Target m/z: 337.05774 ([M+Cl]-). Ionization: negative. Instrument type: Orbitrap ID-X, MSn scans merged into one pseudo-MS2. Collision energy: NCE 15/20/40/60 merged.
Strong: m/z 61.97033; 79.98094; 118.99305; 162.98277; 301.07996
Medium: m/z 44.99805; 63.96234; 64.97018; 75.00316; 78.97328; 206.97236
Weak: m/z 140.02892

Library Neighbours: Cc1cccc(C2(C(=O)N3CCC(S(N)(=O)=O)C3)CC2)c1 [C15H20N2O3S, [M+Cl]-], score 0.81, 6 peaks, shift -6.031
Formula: C11H18N4O2S2
Fragments: 78.97328 HNO2S-; 64.97018 HO2S-; 63.96234 O2S-; 61.97033 NOS-
Smiles: NS(=O)(=O)CC1CCCN(c2nc(C3CC3)ns2)C1
